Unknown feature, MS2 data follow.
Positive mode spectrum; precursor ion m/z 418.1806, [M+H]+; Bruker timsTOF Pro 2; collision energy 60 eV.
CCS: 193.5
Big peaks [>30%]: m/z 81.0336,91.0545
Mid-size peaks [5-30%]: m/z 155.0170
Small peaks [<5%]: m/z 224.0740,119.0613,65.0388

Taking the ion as [M+H]+, the neutral mass is 418.1806 - 1.0073 = 417.1733 Da.
Got 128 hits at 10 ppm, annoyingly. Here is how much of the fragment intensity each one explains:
C16H22F3N7O3 -0.7 ppm, 100%
C14H27N9O2S2 +1.0 ppm, 100%
C19H21F2N7O2 +2.0 ppm, 100%
C21H27N3O4S +2.6 ppm, 100%
C13H23N9O7 +3.1 ppm, 100%
Although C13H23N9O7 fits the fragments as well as C21H27N3O4S does, the formula is C21H27N3O4S (+2.6 ppm, RDBE 10).
Proposed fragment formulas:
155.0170 C7H7O2S+, loss of C14H21N3O2
91.0545 C7H7+, loss of C14H21N3O4S
81.0336 C5H5O+, loss of C16H23N3O3S
Assign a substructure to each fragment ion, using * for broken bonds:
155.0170 *S(=O)(=O)c1ccc(C)cc1
91.0545 *c1ccc(C)cc1
81.0336 *Cc1ccco1
Taken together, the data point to 1-[(furan-2-yl)methyl]-4-[(2S)-1-(4-methylbenzenesulfonyl)pyrrolidine-2-carbonyl]piperazine (C21H27N3O4S; Cc1ccc(S(=O)(=O)N2CCCC2C(=O)N2CCN(Cc3ccco3)CC2)cc1).
